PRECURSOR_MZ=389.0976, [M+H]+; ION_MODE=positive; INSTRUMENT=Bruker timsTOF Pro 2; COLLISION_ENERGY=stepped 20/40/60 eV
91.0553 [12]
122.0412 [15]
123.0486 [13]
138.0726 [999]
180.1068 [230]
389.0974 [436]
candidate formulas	C14H20F4N2O2S2 (+0.2 ppm), C18H16N2O8 (-0.9 ppm), C15H24F3O2PS2 (-1.1 ppm), C19H17FN2O4S (+2.6 ppm), C17H19F3N2OS2 (+3.2 ppm); 182 CHNOPSFCl formulas within 10 ppm
formula	C19H17FN2O4S
fragments	138.0726 C8H9FN+
smiles	O=c1ccc2cc(S(=O)(=O)N3CCN(c4ccccc4F)CC3)ccc2o1
